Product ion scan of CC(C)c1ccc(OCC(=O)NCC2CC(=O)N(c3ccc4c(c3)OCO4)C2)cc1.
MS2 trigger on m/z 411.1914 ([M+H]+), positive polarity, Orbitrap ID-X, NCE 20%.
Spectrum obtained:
strong (>30%): 411.191 [C23H27N2O5+]
medium (5-30%): 393.180 [C23H25N2O4+]
weak (<5%): 138.054 [C7H8NO2+] 161.095 [C11H13O+] 200.070 [C12H10NO2+] 204.065 [C11H10NO3+] 218.081 [C12H12NO3+] 247.107 [C13H15N2O3+] 369.144 [C20H21N2O5+]
